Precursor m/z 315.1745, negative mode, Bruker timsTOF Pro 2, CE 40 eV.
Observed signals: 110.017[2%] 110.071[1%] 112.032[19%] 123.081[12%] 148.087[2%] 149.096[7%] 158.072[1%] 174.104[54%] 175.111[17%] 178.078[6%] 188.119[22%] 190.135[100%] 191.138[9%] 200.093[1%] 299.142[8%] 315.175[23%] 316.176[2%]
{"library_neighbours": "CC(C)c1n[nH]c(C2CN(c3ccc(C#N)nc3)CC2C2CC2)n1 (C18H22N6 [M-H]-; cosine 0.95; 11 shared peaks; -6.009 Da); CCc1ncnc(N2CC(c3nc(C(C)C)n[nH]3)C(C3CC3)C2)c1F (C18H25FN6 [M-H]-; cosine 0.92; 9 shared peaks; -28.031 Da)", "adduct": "[M-H]-", "neutral_mass": "316.1812", "formula": "C16H21FN6", "fragments": "299.142 C15H16FN6-; 190.135 C11H16N3-; 188.119 C11H14N3-; 174.104 C10H12N3-; 112.032 C4H3FN3-", "smiles": "CC(C)c1n[nH]c(C2CN(c3cc(F)ncn3)CC2C2CC2)n1", "name": "rac-4-[(3R,4R)-3-cyclopropyl-4-[3-(propan-2-yl)-1H-1,2,4-triazol-5-yl]pyrrolidin-1-yl]-6-fluoropyrimidine"}
